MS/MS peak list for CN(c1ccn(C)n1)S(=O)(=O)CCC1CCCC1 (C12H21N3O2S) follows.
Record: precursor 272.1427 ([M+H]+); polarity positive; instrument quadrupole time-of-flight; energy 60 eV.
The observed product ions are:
strong (>30%): 110.0719 [C5H8N3+]
medium (5-30%): 81.0459 [C4H5N2+] 83.0609 [C4H7N2+] 96.0558 [C4H6N3+] 97.0639
weak (<5%): 80.0499 93.0449 [C5H5N2+] 95.0607 [C5H7N2+]
